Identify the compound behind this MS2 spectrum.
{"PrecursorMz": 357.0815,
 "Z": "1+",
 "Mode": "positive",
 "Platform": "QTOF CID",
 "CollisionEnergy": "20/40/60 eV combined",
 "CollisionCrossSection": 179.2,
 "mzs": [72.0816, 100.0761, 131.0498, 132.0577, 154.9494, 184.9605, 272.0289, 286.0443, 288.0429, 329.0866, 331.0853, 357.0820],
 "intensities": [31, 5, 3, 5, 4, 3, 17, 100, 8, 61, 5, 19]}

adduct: [M+H]+
neutral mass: 356.0736
precursor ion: C15H22BrN2O3+
formula: C15H21BrN2O3
smiles: CC1C(=O)NCCCN1CC(O)COc1cccc(Br)c1
